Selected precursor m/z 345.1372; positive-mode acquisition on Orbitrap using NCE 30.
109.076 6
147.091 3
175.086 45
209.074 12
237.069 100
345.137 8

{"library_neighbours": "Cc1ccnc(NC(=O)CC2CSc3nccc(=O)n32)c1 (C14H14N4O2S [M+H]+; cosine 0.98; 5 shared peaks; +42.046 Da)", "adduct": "[M+H]+", "candidate_formulas": "C12H20F4N4OS (+1.5 ppm), C17H20N4O2S (-2.2 ppm), C17H26ClO3P (-2.6 ppm), C25H16N2 (-4.1 ppm), C14H22Cl2N6 (+4.7 ppm); 36 CHNOPSFCl formulas within 5 ppm", "formula": "C17H20N4O2S", "smiles": "n1cccc(C)c1NC(=O)CC1CSc2nc(C(C)C)cc(=O)n21"}
